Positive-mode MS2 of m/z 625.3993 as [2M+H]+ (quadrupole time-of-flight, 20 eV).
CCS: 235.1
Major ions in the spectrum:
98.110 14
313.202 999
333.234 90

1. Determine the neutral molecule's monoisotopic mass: 312.1950
2. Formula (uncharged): C18H24N4O
3. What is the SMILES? Cc1cccc2nc(CNC(=O)CC3CC4CCC(C3)N4)cn12
